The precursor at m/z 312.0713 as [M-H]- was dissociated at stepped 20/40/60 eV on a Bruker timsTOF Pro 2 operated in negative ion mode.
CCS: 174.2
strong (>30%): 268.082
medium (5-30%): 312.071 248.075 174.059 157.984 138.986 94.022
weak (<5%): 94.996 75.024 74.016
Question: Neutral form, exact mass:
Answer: 313.0784
Question: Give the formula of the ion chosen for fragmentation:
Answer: C14H15FNO4S-
Question: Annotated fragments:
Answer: 268.082 C13H15FNO2S-, 157.984 C6H3FO2S-, 94.022 C6H3F-
Question: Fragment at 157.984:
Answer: C6H3FO2S-
Question: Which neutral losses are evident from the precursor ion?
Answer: CO2 (carbon dioxide) to 268.082
Question: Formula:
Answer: C14H16FNO4S
Question: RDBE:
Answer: 7
Question: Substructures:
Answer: carboxylic acid, sulfonamide, benzene ring, pyrrolidine, aryl fluoride
Question: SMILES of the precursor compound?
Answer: O=C(O)c1ccc(S(=O)(=O)N2CC3CCCC3C2)c(F)c1
